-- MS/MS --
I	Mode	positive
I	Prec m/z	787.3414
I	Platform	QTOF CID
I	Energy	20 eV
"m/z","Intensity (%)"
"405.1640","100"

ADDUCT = [2M+Na]+
FORMULA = C19H22N6O3
